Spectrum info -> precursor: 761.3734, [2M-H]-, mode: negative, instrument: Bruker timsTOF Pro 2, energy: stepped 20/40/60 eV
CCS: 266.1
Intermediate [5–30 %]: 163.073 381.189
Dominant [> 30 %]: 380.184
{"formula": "C19H23N7O2"}
